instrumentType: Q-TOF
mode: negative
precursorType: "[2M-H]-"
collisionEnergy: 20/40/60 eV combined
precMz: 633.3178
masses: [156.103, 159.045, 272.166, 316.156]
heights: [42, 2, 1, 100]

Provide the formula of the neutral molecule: C18H23NO4
Identify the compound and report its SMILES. O=C(O)CCC1CCCN(C(=O)C2CCOc3ccccc32)C1
